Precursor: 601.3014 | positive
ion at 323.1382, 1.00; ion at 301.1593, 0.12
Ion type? [2M+H]+
Top-ranked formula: C17H20N2O3
Instrument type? Bruker timsTOF Pro 2
Energy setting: 20 eV
CCS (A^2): 229.5
